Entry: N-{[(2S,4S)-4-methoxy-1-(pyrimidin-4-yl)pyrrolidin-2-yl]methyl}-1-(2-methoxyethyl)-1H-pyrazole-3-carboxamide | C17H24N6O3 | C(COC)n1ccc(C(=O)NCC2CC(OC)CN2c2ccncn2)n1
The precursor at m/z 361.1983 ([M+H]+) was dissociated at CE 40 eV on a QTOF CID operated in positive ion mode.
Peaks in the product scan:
large (>30%): [153.067 160.088 192.114]
medium (5-30%): [95.025 120.057 152.083 361.199]
small (<5%): [82.066 96.056 108.056 132.056 133.076 137.059 151.074 234.124 329.173]
Ion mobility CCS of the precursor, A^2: 188.7
